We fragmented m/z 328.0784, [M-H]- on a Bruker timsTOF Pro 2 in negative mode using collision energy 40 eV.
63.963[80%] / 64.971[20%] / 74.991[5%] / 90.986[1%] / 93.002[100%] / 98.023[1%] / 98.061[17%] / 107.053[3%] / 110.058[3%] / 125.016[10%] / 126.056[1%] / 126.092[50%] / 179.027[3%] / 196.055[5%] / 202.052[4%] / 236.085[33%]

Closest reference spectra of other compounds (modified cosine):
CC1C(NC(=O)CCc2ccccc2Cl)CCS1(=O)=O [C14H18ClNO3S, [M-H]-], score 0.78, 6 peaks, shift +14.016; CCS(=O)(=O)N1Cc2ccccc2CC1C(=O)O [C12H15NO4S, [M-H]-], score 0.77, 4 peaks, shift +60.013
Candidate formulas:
C15H20ClNO3S (+1.3 ppm), C13H13F6NO2 (+1.9 ppm), C12H21ClFNO4S (-2.2 ppm), C16H15N3O3S (+6.9 ppm), C11H24NO4PS2 (-8.4 ppm); 70 CHNOPSFCl formulas within 10 ppm
Neutral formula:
C15H20ClNO3S
Give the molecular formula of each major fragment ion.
236.085 C13H15ClNO-; 126.092 C7H12NO-; 93.002 C2H5O2S-; 64.971 HO2S-; 63.963 O2S-
Which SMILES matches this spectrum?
CC1C(NC(=O)CCCc2ccc(Cl)cc2)CCS1(=O)=O
